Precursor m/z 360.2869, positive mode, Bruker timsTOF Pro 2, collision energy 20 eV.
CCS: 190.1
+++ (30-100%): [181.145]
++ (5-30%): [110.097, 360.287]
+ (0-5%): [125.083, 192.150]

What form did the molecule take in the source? [M+H]+
Molecular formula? C19H33N7
Best-matching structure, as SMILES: CN(Cc1cn(C(C)(C)C)nn1)CC1CCCN(C)C1c1cncn1C
